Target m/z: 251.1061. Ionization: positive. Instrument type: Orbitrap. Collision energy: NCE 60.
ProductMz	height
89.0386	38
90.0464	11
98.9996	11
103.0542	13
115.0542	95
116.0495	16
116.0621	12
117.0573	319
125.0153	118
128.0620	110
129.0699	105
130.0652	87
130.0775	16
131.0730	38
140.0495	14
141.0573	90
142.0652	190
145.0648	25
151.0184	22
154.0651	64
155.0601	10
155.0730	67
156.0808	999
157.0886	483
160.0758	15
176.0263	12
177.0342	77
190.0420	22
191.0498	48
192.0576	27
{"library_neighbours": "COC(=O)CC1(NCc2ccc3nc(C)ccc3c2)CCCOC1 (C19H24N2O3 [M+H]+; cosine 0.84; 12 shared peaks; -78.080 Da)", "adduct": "[M+H]+", "candidate_formulas": "C9H18N2O4S (+0.4 ppm), C12H15ClN4 (+1.2 ppm), C9H15F5O2 (-1.6 ppm), C17H14O2 (-2.2 ppm), C10H11FN6O (+3.9 ppm); 10 CHNOPSFCl formulas within 5 ppm", "formula": "C12H15ClN4", "smiles": "n1nc(C(C)NC)cn1-c1ccc(Cl)cc1C"}
